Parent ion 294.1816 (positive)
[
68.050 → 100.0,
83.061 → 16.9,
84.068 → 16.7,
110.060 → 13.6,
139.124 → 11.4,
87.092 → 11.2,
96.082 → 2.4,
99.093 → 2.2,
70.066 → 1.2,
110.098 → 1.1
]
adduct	[M+H]+
formula	C15H23N3O3
precursor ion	C15H24N3O3+
fragments	139.124 C8H15N2+, 110.060 C6H8NO+, 84.068 C4H8N2+, 83.061 C4H7N2+, 68.050 C4H6N+
smiles	Cc1noc(C)c1CN1CCN(C(C(=O)O)C2CC2)CC1
name	2-cyclopropyl-2-{4-[(3,5-dimethyl-1,2-oxazol-4-yl)methyl]piperazin-1-yl}acetic acid
instrument	Bruker timsTOF Pro 2
collision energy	60 eV
ccs	171.8
